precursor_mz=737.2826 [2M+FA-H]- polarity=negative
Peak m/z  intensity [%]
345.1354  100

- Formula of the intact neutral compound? C20H18N4O2
- Composition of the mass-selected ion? C41H37N8O6-
- What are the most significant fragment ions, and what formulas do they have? 345.1354 C20H17N4O2-
- What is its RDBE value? 14
- Which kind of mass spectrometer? Bruker timsTOF Pro 2
- Which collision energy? 40 eV
- Collision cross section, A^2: 234.2
